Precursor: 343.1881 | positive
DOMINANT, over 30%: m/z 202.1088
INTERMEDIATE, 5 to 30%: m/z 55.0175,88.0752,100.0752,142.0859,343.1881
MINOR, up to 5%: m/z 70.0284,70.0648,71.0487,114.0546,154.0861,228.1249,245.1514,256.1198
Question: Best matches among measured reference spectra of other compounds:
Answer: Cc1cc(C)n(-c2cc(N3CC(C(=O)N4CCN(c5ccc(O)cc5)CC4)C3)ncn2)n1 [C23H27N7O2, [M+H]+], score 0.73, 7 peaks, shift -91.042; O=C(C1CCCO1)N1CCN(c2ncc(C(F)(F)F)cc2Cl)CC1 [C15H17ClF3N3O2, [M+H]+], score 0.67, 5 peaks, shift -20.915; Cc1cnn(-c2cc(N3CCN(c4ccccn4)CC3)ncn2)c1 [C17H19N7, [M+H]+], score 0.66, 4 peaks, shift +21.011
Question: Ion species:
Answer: [M+H]+
Question: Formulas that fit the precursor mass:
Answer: C19H25F3O2 (+0.5 ppm), C14H31FN2O2S2 (-0.8 ppm), C17H22N6O2 (+1.2 ppm), C12H22F4N6O (+5.0 ppm); 22 CHNOPSFCl formulas within 5 ppm
Question: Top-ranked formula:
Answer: C17H22N6O2
Question: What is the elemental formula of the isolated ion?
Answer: C17H23N6O2+
Question: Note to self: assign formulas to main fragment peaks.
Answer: 256.1198 C13H14N5O+; 202.1088 C10H12N5+; 142.0859 C7H12NO2+; 114.0546 C5H8NO2+; 100.0752 C5H10NO+; 88.0752 C4H10NO+; 71.0487 C4H7O+; 55.0175 C3H3O+
Question: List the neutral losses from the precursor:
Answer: C4H9NO (morpholine) to 256.1198
Question: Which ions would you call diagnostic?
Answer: 100.0752 = methylene-morpholinium
Question: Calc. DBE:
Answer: 10
Question: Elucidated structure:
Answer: Cc1cc(C)n(-c2cc(N3CC(C(=O)N4CCOCC4)C3)ncn2)n1
Question: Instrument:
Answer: Orbitrap ID-X
Question: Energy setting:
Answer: NCE 45
